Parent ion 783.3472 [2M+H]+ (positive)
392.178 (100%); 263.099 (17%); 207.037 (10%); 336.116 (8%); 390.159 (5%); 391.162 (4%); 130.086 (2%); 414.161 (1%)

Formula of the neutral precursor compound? C20H23F2N3O3. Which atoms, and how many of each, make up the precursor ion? C40H47F4N6O6+. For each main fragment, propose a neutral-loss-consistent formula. 392.178 C20H24F2N3O3+; 336.116 C16H16F2N3O3+; 263.099 C14H13F2N2O+. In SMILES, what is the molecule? CC(C)(C)n1cc(C(=O)N2CCC(C(=O)O)CC2)c(-c2ccc(F)cc2F)n1. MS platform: Bruker timsTOF Pro 2. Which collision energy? stepped 20/40/60 eV. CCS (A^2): 272.5.
